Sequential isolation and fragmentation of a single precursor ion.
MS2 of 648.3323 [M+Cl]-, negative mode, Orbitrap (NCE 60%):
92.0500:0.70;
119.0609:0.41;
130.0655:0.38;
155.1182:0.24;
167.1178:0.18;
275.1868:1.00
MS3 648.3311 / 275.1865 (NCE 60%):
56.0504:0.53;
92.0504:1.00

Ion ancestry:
C36H47ClN5O4-, minus C21H24ClNO3 gives C15H23N4O-
FORMULA: C36H47N5O4
SMILES: CC(C)(C)NC(=O)C1CN(Cc2cccnc2)CCN1CC(O)CC(Cc1ccccc1)C(=O)NC1c2ccccc2CC1O
NAME: indinavir
